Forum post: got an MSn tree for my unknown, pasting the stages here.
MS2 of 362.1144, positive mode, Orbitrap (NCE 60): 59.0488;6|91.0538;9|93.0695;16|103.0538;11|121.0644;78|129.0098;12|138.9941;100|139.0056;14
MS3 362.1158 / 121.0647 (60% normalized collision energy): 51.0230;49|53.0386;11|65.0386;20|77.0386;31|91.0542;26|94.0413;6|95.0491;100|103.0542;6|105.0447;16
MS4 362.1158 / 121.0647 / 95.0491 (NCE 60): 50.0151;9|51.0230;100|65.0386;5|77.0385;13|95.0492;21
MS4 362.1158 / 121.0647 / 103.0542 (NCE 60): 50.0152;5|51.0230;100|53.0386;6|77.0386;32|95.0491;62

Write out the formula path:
C19H21ClNO4+, minus C11H12ClNO3 gives C8H9O+, minus C2H2 gives C6H7O+
C19H21ClNO4+, minus C11H12ClNO3 gives C8H9O+, minus H2O gives C8H7+
ADDUCT	[M+H]+
FORMULA	C19H20ClNO4
CLASS	Benzenoids > Benzene and substituted derivatives > Phenoxyacetic acid derivatives
SMILES	CC(C)(Oc1ccc(CCNC(=O)c2ccc(Cl)cc2)cc1)C(=O)O
NAME	bezafibrate
